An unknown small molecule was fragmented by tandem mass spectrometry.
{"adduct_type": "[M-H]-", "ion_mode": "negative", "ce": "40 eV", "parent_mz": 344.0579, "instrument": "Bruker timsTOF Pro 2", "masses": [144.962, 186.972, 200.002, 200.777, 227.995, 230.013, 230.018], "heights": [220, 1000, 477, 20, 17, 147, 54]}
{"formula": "C14H17Cl2N3O3", "rdbe": "7", "groups": "amide, imide, tertiary amine, urea, benzene ring, morpholine, aryl chloride", "smiles": "NC(=O)NC(=O)CCN1CCOC(c2ccc(Cl)c(Cl)c2)C1", "name": "{3-[2-(3,4-dichlorophenyl)morpholin-4-yl]propanoyl}urea"}
